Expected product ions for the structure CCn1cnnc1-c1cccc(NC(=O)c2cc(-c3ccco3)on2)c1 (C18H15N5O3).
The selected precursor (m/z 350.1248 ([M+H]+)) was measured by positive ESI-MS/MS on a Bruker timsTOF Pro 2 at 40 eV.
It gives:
95.013	5
136.039	3 = C7H6NO2+
144.056	3 = C8H6N3+
145.040	4
159.067	2 = C8H7N4+
160.050	3
160.075	3
161.095	2
162.019	6 = C8H4NO3+
172.088	2 = C10H10N3+
187.062	93 = C9H7N4O+
188.106	24
215.094	100 = C11H11N4O+
350.125	3 = C18H16N5O3+
Collision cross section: 189.1
